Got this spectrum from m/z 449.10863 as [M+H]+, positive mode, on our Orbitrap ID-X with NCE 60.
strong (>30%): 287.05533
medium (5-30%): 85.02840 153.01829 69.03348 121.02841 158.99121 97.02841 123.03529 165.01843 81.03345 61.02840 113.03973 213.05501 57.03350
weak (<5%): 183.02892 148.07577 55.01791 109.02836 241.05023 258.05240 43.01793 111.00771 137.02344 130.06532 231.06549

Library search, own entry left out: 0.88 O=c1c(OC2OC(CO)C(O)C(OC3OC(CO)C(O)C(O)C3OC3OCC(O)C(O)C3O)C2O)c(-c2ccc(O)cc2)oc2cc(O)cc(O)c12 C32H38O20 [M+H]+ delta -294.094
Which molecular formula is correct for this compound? C21H20O11
Identify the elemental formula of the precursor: C21H21O11+
Major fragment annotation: 287.05533 C15H11O6+; 153.01829 C7H5O4+; 85.02840 C4H5O2+
What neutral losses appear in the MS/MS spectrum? C6H10O5 (an anhydrohexose) to 287.05533
Chemical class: Phenylpropanoids and polyketides > Flavonoids > Flavonoid glycosides
Pathway/superclass/class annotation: Shikimates and Phenylpropanoids / Flavonoids
Structure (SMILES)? O=c1c(OC2OC(CO)C(O)C(O)C2O)c(-c2ccc(O)cc2)oc2cc(O)cc(O)c12
Identify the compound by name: Astragalin
Known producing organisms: Camellia sinensis, Phaseolus vulgaris, Ginkgo biloba, Humulus lupulus and 533 more
